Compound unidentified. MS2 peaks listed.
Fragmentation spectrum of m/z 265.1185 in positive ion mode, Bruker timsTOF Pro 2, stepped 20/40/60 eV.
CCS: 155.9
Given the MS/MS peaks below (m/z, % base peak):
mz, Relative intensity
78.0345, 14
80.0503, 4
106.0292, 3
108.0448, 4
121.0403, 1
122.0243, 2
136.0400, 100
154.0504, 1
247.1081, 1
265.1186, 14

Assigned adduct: [M+H]+. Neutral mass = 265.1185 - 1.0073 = 264.1112 Da.
Candidate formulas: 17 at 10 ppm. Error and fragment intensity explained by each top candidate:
C13H16N2O4 +0.8 ppm, 97%
C7H17N6O3P +4.7 ppm, 19%
C11H13FN6O -8.6 ppm, 17%
Fragment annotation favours C13H16N2O4, with a +0.8 ppm error and RDBE of 7.
MS2 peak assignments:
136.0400 C7H6NO2+, loss of C6H11NO2
108.0448 C6H6NO+, loss of C7H11NO3
80.0503 C5H6N+, loss of C8H11NO4
78.0345 C5H4N+, loss of C8H13NO4
Bond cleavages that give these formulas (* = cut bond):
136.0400 *C(=O)c1cccnc1OC
108.0448 *c1cccnc1OC
78.0345 *c1cccnc1*
Which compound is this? 3-(2-methoxypyridine-3-amido)cyclopentane-1-carboxylic acid, C13H16N2O4, SMILES COc1ncccc1C(=O)NC1CCC(C(=O)O)C1.
